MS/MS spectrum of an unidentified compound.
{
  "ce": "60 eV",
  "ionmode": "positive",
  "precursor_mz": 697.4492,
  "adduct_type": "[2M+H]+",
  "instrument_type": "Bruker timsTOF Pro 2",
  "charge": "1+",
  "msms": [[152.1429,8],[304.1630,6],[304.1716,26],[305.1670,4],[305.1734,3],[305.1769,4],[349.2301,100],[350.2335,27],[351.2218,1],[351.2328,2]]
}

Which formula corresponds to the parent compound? C20H29FN2O2. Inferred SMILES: CN(C)C1CCC2(CC1)CCN(C(=O)Cc1ccc(O)c(F)c1)CC2.
